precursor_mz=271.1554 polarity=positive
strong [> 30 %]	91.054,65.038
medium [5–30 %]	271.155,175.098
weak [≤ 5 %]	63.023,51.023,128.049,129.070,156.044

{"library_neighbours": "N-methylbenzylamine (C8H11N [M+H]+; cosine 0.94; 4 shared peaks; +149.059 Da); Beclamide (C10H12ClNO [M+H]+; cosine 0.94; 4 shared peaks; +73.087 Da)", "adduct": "[M+H]+", "candidate_formulas": "C15H18N4O (+0.2 ppm), C11H23FO6 (+1.0 ppm), C7H22N6O3S (+2.6 ppm), C12H19FN4O2 (-4.0 ppm); 6 CHNOPSFCl formulas within 5 ppm", "formula": "C15H18N4O", "diagnostic_ions": "91.054 = benzyl/tropylium", "smiles": "c1ccc(Cn2cnc(NC(=O)C3CC3(C)C)n2)cc1", "instrument": "Orbitrap ID-X, MSn scans merged into one pseudo-MS2", "collision_energy": "merged NCE 20/30/40/60"}
